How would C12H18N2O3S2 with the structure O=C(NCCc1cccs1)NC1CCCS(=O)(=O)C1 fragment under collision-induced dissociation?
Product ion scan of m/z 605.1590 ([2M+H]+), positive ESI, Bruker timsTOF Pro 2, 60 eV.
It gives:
- strong (over 30%): 150.0586
- medium (5 to 30%): 111.0267	133.0318	154.0323
- weak (up to 5%): 152.0538
CCS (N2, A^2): 233.7
